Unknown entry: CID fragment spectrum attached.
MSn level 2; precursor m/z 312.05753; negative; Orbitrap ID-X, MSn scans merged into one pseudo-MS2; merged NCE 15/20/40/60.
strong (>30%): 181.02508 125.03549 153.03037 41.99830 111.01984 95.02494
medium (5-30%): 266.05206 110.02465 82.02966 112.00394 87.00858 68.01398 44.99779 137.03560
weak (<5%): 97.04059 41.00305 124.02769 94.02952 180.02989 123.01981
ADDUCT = [M+HCOO]-
NEUTRAL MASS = 267.0604
PRECURSOR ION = C10H10N5O7-
FRAGMENTS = 181.02508 C7H5N2O4-; 153.03037 C6H5N2O3-; 125.03549 C5H5N2O2-; 111.01984 C4H3N2O2-; 41.99830 CNO-
DIAGNOSTIC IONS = 41.99830 = cyanate
FORMULA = C9H9N5O5
RDBE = 8
GROUPS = alcohol; pyrimidine
SMILES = [N-]=[N+]=NC1(CO)OC2C(Oc3nc(=O)ccn32)C1O
